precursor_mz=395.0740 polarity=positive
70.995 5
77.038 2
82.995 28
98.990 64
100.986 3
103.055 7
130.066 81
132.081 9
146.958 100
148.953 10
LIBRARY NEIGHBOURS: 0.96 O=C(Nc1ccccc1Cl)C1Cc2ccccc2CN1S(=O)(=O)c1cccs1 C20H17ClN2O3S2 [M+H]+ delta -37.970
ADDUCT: [M+H]+
FORMULA: C17H18N2O5S2
PRECURSOR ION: C17H19N2O5S2+
SMILES: COC(=O)CNC(=O)C1Cc2ccccc2CN1S(=O)(=O)c1cccs1
INSTRUMENT: Bruker timsTOF Pro 2
COLLISION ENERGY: 60 eV
CCS: 182.4
